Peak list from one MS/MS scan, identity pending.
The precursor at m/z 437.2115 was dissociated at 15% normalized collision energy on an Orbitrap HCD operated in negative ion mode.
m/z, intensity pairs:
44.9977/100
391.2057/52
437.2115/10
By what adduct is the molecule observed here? [M+HCOO]-. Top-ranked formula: C21H32N2O3S. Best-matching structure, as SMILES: CC(C)(C)c1ccc(C2(NC(=O)CN3CCS(=O)(=O)CC3)CCCC2)cc1.
